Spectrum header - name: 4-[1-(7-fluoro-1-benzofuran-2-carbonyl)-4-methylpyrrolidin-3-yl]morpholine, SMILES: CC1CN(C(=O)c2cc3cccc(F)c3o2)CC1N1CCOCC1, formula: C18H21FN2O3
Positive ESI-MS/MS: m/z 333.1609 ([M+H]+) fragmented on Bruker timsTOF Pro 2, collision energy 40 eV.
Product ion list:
[100.076, 3] <C5H10NO+>,[107.030, 5] <C7H4F+>,[128.095, 2] <C6H12N2O+>,[154.123, 3] <C9H16NO+>,[163.020, 100] <C9H4FO2+>,[206.062, 6] <C11H9FNO2+>,[246.093, 14] <C14H13FNO2+>,[291.115, 8] <C15H16FN2O3+>
CCS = 178.4
